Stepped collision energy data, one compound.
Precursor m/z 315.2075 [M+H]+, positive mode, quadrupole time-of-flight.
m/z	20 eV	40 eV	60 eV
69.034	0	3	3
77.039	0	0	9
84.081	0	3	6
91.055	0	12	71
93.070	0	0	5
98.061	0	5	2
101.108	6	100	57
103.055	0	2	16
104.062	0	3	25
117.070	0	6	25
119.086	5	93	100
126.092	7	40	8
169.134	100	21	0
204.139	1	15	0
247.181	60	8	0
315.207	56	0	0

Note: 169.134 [C9H17N2O+] is the top peak at low CE, replaced by 119.086 [C9H11+] once the energy is high.
Q: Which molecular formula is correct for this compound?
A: C19H26N2O2
Q: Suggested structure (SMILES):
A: CCc1ccc(CC(=O)N2CCCN(C(=O)C3CC3)CC2)cc1
Q: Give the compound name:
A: 1-(4-cyclopropanecarbonyl-1,4-diazepan-1-yl)-2-(4-ethylphenyl)ethan-1-one
